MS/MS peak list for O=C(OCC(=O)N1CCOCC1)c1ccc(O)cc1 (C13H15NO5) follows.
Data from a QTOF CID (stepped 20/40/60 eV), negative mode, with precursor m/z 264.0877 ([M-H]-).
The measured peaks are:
# BIG PEAKS (over 30%)
264.0881 [C13H14NO5-], 136.0168 [C7H4O3-], 92.0271 [C6H4O-]
# MID-SIZE PEAKS (5 to 30%)
220.0977 [C12H14NO3-]
# SMALL PEAKS (up to 5%)
133.0291 [C8H5O2-], 121.0295 [C7H5O2-], 75.0082
CCS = 162.2
